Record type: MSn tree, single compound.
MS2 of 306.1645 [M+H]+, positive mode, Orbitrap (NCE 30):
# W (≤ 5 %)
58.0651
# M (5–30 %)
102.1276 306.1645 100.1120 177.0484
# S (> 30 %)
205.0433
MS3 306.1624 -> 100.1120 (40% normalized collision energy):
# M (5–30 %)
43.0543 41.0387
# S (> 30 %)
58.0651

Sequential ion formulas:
C16H24N3OS+ -(C10H10N2OS)-> C6H14N+
Formula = C16H23N3OS
Smiles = Cc1ccc2nc(SCC(=O)N(C(C)C)C(C)C)[nH]c2c1
